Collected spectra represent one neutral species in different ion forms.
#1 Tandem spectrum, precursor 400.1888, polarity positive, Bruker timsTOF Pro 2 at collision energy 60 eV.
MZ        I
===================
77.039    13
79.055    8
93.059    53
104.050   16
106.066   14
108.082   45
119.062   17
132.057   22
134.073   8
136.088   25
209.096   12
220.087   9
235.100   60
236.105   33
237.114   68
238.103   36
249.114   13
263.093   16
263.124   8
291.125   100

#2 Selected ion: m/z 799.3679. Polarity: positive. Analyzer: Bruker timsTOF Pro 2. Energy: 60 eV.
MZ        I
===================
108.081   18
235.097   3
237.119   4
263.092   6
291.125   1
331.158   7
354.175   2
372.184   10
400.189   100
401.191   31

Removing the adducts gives 399.1815 from 400.1888 as [M+H]+, 399.1803 from 799.3679 as [2M+H]+.
FORMULA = C22H21N7O
FRAGMENTS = from the [2M+H]+ precursor, 400.189 C22H22N7O+; 263.092 C15H11N4O+; 235.097 C14H11N4+
NAME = 1-methyl-N-[4-(3-phenyl-1H-1,2,4-triazol-5-yl)phenyl]-4,5,6,7-tetrahydro-1H-1,2,3-benzotriazole-6-carboxamide
SMILES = Cn1nnc2c1CC(C(=O)Nc1ccc(-c3nc(-c4ccccc4)n[nH]3)cc1)CC2
